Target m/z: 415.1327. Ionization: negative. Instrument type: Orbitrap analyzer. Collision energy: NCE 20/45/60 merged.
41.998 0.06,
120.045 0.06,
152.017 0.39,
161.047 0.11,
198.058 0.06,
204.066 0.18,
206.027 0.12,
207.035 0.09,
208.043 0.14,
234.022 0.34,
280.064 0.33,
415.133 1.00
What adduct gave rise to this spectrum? [M-H]-
Candidate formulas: C21H24N2O5S (-1.5 ppm), C14H27ClFN4O5P (+2.0 ppm), C10H20F3N10O3P (-2.4 ppm), C17H27ClF2O7 (-3.3 ppm); 98 CHNOPSFCl formulas within 5 ppm
Give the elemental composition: C21H24N2O5S
Ion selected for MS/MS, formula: C21H23N2O5S-
Indicative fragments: 41.998 = cyanate
Structure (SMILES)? N1(c2ccc(OC)cc2)CC(C(=O)Nc2sc(CC)cc2C(=O)OCC)CC1=O
